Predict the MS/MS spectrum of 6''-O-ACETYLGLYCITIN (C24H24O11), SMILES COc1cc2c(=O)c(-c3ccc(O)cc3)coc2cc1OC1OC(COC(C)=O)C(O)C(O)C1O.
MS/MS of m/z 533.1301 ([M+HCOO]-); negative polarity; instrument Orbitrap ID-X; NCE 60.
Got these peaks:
30-100%: m/z 282.0527 [C16H10O5-],268.0371 [C15H8O5-],267.0293 [C15H7O5-],239.0347 [C14H7O4-]
5-30%: m/z 283.0606 [C16H11O5-],240.0425 [C14H8O4-],223.0396 [C14H7O3-],211.0400,44.9979 [CHO2-]
0-5%: m/z 319.0963
